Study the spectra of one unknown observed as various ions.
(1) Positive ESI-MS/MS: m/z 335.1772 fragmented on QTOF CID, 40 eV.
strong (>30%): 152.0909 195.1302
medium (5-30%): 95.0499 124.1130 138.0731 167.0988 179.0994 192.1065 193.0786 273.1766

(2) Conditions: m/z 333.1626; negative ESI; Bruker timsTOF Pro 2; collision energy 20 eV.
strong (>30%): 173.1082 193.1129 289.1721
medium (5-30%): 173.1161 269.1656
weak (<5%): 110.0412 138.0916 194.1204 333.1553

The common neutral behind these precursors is 334.1699 from 335.1772 as [M+H]+; 334.1699 from 333.1626 as [M-H]-.
Which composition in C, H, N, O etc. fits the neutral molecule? C18H23FN2O3. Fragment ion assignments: from the [M-H]- precursor, 289.1721 C17H22FN2O-, 269.1656 C17H21N2O-, 193.1129 C11H14FN2-, 173.1082 C11H13N2-, 110.0412 C6H5FN-. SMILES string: O=C(O)C1(C(=O)N2CCCN(c3ccccc3F)CC2)CCCC1.
